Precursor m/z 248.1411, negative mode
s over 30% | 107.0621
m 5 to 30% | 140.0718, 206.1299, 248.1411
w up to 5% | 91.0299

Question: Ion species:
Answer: [M-H]-
Question: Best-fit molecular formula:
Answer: C13H19N3O2
Question: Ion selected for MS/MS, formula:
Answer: C13H18N3O2-
Question: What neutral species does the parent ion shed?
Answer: C2H2O (ketene) to 206.1299
Question: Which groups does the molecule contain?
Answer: amide, pyridine
Question: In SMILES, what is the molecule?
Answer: CC(=O)NC(C(=O)Nc1cccc(C)n1)C(C)C
Question: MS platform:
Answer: Bruker timsTOF Pro 2
Question: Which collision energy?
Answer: 20/40/60 eV combined
Question: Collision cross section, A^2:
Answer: 163.2
